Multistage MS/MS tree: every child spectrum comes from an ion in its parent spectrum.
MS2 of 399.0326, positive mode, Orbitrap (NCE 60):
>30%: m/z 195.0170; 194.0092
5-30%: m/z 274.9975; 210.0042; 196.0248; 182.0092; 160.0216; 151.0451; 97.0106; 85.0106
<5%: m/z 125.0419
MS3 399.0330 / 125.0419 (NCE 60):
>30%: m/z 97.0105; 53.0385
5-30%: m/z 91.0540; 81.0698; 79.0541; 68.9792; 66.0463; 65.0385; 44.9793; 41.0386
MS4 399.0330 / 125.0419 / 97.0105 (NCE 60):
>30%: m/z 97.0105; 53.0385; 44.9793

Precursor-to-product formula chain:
C16H19N2O2S4+, minus C9H10N2O2S3 gives C7H9S+, minus C2H4 gives C5H5S+
Precursor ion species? [M+H]+
Give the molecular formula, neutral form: C16H18N2O2S4
Annotation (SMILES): CCc1csc(-c2ccc(S(=O)(=O)NC(CC)c3cccs3)s2)n1
Common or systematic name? 5-(4-ETHYL-1,3-THIAZOL-2-YL)-N-[1-(THIOPHEN-2-YL)PROPYL]THIOPHENE-2-SULFONAMIDE
